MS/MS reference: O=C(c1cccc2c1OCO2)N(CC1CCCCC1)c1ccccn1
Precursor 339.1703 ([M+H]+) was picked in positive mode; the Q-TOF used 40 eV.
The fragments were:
strong (>30%): 148.040 [C8H6NO2+] 149.024 [C8H5O3+]
medium (5-30%): 97.102 [C7H13+] 225.067 [C13H9N2O2+]
weak (<5%): 78.035 [C5H4N+] 92.050 [C6H6N+] 120.045 [C7H6NO+] 121.029 [C7H5O2+] 121.041 [C6H5N2O+]
CCS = 180.9
